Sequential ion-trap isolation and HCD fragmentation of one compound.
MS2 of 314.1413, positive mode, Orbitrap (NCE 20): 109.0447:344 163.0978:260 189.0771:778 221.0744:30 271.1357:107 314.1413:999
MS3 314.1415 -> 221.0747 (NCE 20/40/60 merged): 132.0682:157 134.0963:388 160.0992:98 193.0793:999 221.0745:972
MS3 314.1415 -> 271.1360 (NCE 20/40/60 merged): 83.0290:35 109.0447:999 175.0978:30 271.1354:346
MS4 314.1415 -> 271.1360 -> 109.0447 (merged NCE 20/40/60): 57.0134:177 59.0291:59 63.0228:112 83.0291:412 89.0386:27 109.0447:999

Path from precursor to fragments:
C16H17FN5O+ -(CHNO)-> C15H16FN4+ -(C8H10N4)-> C7H6F+
1. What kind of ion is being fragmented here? [M+H]+
2. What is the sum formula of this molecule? C16H16FN5O
3. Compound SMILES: CCc1nc2c(NC(=O)NCc3ccc(F)cc3)cccn2n1
4. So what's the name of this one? 3-{2-ETHYL-[1,2,4]TRIAZOLO[1,5-A]PYRIDIN-8-YL}-1-[(4-FLUOROPHENYL)METHYL]UREA
